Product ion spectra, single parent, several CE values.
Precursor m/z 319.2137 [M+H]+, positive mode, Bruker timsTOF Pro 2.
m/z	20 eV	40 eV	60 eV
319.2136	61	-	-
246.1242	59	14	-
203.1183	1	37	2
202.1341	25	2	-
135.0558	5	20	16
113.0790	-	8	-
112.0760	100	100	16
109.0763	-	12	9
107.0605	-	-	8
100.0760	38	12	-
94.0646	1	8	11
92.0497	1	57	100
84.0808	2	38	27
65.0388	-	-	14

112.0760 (C6H10NO+) is most intense at low collision energy but is overtaken by 92.0497 (C6H6N+) at high collision energy.
Q: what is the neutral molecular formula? C17H26N4O2. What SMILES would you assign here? C1CN(C(=O)N(C)C(C)C)CCC1C(=O)NCc1cccnc1.
